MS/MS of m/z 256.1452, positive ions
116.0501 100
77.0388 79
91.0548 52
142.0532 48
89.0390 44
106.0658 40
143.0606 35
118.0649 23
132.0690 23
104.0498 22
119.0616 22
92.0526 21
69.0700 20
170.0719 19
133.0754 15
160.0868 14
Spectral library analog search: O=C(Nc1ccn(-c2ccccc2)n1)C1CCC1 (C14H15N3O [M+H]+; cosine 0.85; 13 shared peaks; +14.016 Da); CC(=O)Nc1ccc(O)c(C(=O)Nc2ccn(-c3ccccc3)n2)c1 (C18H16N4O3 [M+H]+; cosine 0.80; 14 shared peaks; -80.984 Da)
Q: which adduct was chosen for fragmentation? [M+H]+
Based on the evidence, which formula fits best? C15H17N3O
Formula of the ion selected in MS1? C15H18N3O+
Putative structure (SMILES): O=C(Nc1ccn(-c2ccccc2)n1)C1CCCC1
Which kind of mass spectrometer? Bruker timsTOF Pro 2
Which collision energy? 60 eV
CCS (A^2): 163.5
